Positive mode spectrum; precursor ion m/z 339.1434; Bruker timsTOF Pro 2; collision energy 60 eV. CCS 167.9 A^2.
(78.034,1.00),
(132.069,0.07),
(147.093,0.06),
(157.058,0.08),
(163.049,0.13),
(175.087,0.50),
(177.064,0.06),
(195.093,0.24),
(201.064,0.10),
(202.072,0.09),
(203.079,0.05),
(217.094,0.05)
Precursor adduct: [M+H]+. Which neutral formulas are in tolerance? C18H21ClF2N2 (0.0 ppm), C16H17F3N4O (+2.0 ppm), C15H22ClF3N2O (-3.4 ppm); 57 CHNOPSFCl formulas within 10 ppm. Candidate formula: C16H17F3N4O. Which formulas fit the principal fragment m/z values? 201.064 C9H8F3N2+, 175.087 C10H11N2O+, 163.049 C6H6F3N2+. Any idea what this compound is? 2-{3-[1-methyl-4-(trifluoromethyl)-1H-imidazol-2-yl]piperidine-1-carbonyl}pyridine. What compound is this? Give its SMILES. Cn1cc(C(F)(F)F)nc1C1CCCN(C(=O)c2ccccn2)C1.
